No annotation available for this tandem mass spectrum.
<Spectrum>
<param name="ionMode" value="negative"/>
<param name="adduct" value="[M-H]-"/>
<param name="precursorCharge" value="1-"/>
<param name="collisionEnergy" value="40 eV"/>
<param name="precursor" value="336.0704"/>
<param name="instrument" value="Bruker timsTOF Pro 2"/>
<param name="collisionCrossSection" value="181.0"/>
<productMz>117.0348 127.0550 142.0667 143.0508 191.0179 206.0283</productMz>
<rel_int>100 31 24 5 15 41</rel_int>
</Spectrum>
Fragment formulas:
206.0283 C10H8NO2S-, 127.0550 C10H7-, 117.0348 C8H5O-
Q: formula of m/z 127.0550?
C10H7-
Predicted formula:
C19H15NO3S
Report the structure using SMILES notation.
O=S(=O)(NCc1cc2ccccc2o1)c1ccc2ccccc2c1
